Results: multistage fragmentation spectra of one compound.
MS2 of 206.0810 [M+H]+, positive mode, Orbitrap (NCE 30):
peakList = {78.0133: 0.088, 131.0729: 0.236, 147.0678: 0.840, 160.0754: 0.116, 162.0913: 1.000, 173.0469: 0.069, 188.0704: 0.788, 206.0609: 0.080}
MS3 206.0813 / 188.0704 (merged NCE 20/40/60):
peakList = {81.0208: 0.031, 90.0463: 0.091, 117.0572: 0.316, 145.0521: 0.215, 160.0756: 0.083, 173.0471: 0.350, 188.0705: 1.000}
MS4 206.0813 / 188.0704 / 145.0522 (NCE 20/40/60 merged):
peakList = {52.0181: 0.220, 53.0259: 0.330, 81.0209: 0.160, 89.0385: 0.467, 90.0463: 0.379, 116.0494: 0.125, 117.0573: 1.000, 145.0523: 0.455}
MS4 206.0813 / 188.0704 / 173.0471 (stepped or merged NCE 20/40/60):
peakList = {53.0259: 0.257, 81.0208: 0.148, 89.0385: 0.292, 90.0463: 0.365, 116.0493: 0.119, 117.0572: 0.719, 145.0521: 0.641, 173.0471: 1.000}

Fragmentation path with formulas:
C11H12NO3+, minus H2O gives C11H10NO2+, minus C2H3O gives C9H7NO+
C11H12NO3+, minus H2O gives C11H10NO2+, minus CH3 gives C10H7NO2+
Question: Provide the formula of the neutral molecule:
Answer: C11H11NO3
Question: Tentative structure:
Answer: COc1ccc2[nH]c(C)c(C(=O)O)c2c1
